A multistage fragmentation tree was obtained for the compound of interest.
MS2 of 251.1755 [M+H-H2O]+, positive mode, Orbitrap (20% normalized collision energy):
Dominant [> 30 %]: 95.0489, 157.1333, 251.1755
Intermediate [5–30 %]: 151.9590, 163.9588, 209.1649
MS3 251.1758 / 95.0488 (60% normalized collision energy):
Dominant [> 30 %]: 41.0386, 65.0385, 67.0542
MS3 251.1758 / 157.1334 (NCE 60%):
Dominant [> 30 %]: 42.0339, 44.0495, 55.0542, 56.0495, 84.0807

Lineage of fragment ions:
C14H23N2O2+, minus C8H16N2O gives C6H7O+
C14H23N2O2+, minus C6H6O gives C8H17N2O+
Which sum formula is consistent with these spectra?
C14H24N2O3
Structure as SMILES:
CC(=O)N1CCC(CN(C)C(=O)C2(O)CCCC2)C1
